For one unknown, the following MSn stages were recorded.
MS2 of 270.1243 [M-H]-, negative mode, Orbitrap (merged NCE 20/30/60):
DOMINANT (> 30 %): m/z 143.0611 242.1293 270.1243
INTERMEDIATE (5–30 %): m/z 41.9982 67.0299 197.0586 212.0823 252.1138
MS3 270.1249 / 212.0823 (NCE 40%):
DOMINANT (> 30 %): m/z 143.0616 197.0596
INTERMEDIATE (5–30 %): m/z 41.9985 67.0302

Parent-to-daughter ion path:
C15H16N3O2-, minus C3H6O gives C12H10N3O-
Q: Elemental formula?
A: C15H17N3O2
Q: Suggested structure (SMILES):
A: CC(NC(=O)C1(O)CC1)c1ccc(-n2ccnc2)cc1
